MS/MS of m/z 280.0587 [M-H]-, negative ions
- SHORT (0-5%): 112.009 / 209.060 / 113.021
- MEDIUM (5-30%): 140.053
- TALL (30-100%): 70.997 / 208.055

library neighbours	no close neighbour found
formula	C12H15N3OS2
fragments	140.053 C7H10NS-
groups	amide, thiazole
smiles	Cc1cnc(NC(=O)c2sc(C(C)C)nc2C)s1
instrument	Bruker timsTOF Pro 2
collision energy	40 eV
ccs	170.2
